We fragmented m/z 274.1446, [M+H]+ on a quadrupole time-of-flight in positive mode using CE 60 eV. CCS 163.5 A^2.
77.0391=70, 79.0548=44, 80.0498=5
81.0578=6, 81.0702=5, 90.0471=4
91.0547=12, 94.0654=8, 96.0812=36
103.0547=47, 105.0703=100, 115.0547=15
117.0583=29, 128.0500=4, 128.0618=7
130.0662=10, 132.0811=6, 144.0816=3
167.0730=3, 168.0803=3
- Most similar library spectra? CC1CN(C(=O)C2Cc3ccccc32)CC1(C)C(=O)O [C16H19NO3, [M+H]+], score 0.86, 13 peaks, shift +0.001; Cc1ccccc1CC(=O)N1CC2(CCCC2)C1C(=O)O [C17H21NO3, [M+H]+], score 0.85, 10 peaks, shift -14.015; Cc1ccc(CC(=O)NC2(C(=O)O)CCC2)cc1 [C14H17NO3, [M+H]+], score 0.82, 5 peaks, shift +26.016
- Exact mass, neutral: 273.1365
- So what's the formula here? C16H19NO3
- Which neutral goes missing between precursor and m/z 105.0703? C8H11NO3
- Do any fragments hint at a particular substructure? 91.0547 = benzyl/tropylium, 77.0391 = phenyl
- Report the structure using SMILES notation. CC1CC(C(=O)O)CCN1C(=O)C1Cc2ccccc21
